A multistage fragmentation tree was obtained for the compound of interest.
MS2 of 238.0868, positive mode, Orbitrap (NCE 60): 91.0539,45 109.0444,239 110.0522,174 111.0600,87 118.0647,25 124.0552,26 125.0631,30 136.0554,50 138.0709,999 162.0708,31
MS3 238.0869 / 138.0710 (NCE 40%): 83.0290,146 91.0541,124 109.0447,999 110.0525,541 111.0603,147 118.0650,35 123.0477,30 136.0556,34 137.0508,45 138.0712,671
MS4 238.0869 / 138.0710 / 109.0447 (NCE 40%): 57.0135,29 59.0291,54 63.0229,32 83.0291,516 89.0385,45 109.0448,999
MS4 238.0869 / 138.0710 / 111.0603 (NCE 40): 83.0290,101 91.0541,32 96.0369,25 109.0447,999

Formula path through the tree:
C12H13FNO3+, minus C4H4O3 gives C8H9FN+, minus CH3N gives C7H6F+
C12H13FNO3+, minus C4H4O3 gives C8H9FN+, minus CHN gives C7H8F+
ADDUCT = [M+H]+
FORMULA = C12H12FNO3
SMILES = Cc1cc(N2CC(C(=O)O)CC2=O)ccc1F
